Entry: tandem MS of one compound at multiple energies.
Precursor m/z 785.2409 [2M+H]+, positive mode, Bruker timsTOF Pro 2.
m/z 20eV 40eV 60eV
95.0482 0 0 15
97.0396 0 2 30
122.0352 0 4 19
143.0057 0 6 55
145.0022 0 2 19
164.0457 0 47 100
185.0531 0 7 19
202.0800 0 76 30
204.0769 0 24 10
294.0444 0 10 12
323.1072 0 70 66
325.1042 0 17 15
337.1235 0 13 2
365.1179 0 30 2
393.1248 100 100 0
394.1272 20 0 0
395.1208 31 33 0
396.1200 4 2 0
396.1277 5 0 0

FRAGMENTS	122.0352 C5H4N3O+, 97.0396 C4H5N2O+
FORMULA	C17H18ClFN6O2
SMILES	Cc1nc(Cn2cc(C(=O)NCC(C)(C)c3cccc(Cl)c3F)nn2)no1
